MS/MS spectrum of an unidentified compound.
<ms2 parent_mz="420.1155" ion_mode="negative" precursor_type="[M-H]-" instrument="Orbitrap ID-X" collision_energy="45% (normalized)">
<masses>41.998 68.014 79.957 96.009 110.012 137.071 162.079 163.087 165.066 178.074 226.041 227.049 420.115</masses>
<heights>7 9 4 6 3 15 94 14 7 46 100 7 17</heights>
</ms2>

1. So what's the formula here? C20H24ClN3O3S
2. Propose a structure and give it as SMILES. O=C(c1cc(S(=O)(=O)N2CCCC2Cc2ccccc2Cl)c[nH]1)N1CCCC1
